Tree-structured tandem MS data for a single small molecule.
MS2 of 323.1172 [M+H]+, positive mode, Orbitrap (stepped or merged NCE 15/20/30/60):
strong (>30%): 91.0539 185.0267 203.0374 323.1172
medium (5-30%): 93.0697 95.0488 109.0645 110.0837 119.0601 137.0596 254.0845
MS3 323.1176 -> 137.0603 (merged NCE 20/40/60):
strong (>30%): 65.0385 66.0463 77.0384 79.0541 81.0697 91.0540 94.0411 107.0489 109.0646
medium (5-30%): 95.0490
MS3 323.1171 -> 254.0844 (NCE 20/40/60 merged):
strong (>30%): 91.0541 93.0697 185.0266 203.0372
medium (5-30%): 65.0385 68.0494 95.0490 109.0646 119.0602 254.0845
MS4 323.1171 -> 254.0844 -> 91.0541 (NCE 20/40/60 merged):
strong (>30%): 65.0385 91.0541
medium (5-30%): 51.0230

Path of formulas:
C14H19N4O3S+ -(C2H3N3)-> C12H16NO3S+ -(C5H9NO3S)-> C7H7+
{"formula": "C14H18N4O3S", "smiles": "COc1ccc(C)cc1S(=O)(=O)N1CCC(n2ccnn2)C1"}
